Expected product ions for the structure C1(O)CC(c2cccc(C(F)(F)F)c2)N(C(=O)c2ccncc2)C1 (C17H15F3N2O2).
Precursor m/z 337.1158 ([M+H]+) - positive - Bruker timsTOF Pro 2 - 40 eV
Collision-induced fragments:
**Intense** 79.0418,80.0496,106.0292,147.0560,165.0666,337.1159
**Moderate** 119.0609,211.0809
Ion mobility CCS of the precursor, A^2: 171.3
